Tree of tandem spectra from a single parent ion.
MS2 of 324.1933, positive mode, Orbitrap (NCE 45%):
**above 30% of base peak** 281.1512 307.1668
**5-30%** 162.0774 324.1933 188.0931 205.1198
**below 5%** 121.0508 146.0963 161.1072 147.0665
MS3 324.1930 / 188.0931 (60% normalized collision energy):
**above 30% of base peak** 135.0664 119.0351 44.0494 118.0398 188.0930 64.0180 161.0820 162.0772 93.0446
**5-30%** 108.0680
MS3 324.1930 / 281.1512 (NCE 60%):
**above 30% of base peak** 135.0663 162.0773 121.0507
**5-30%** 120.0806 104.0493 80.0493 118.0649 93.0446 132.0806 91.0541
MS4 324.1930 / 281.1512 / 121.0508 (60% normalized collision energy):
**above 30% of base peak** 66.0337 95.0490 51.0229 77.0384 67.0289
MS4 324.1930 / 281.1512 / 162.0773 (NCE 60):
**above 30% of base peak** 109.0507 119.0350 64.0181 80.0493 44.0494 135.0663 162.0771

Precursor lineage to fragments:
C17H22N7+, minus C8H12N2 gives C9H10N5+
C17H22N7+, minus C2H5N gives C15H17N6+, minus C10H12N2 gives C5H5N4+
C17H22N7+, minus C2H5N gives C15H17N6+, minus C8H9N gives C7H8N5+
Adduct	[M+H]+
Formula	C17H21N7
Smiles	NCCn1ncc2c(N3CCN(c4ccccc4)CC3)ncnc21
